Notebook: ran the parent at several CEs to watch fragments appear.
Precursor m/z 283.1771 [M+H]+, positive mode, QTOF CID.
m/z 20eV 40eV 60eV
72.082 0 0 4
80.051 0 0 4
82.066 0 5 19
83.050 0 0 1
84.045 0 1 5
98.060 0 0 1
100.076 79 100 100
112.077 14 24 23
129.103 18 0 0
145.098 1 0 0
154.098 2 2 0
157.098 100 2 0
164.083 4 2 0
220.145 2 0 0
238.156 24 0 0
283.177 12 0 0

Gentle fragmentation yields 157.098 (C7H13N2O2+) as the main ion, while stronger fragmentation makes 100.076 (C5H10NO+) the main ion.
- Best-fit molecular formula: C13H22N4O3
- What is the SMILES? CC1OCCN(Cc2noc(C(C)(C)C)n2)C1C(N)=O
- What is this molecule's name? (2R,3S)-4-[(5-tert-butyl-1,2,4-oxadiazol-3-yl)methyl]-2-methylmorpholine-3-carboxamide
